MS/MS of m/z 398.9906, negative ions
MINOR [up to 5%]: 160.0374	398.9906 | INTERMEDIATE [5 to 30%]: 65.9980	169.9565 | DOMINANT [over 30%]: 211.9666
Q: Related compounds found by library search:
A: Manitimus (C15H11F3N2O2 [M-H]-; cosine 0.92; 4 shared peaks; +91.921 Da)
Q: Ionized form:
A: [M-H]-
Q: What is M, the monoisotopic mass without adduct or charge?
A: 399.9993
Q: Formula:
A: C17H9Cl2F3N2O2
Q: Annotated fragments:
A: 211.9666 C9H4Cl2NO-; 65.9980 C3NO-
Q: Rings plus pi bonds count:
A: 12
Q: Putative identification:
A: TPC2-A1-N
Q: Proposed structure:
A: OC(=C(C#N)C(=O)Nc1ccc(C(F)(F)F)cc1)c1cc(Cl)cc(Cl)c1
Q: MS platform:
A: Orbitrap ID-X
Q: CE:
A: NCE 45
